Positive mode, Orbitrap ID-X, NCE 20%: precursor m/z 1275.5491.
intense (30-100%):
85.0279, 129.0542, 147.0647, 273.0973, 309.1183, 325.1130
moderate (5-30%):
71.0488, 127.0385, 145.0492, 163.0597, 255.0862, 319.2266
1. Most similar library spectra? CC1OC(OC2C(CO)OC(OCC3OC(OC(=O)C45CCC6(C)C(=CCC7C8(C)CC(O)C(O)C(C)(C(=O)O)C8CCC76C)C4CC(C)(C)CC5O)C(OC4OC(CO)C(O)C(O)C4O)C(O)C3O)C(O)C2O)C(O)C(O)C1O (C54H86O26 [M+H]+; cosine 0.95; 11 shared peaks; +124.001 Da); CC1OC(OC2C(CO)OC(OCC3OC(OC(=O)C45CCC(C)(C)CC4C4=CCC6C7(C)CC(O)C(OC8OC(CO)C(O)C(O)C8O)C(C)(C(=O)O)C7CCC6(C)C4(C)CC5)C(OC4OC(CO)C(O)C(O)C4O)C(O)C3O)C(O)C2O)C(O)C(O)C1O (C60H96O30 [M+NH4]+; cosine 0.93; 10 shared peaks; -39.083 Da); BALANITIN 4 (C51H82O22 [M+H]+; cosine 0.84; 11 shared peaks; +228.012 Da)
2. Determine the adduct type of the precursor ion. [M+H]+
3. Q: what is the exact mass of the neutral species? 1274.5415
4. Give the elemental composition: C56H90O32
5. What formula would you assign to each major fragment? 163.0597 C6H11O5+, 147.0647 C6H11O4+, 145.0492 C6H9O4+, 129.0542 C6H9O3+, 127.0385 C6H7O3+, 85.0279 C4H5O2+, 71.0488 C4H7O+
6. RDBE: 12
7. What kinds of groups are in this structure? ester, alcohol, glycoside
8. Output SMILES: C=C1CC23CCC4C(C)(C(=O)OC5OC(CO)C(O)C(OC6OC(CO)C(O)C(O)C6O)C5OC5OC(C)C(O)C(O)C5O)CCCC4(C)C2CCC1(OC1OC(CO)C(O)C(OC2OC(CO)C(O)C(O)C2O)C1OC1OC(CO)C(O)C(O)C1O)C3
9. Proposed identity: Rebaudioside n
